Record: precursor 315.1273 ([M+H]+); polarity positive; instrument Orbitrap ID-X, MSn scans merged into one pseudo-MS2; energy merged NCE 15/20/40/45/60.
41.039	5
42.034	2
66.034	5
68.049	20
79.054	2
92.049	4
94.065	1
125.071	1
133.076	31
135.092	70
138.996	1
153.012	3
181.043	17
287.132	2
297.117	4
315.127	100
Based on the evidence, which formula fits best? C16H18N4OS
What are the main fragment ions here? 181.043 C8H9N2OS+, 135.092 C8H11N2+, 133.076 C8H9N2+
Q: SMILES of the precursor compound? Cc1cc(C(=O)Nc2nc3c(s2)CCCC3)nc(C2CC2)n1
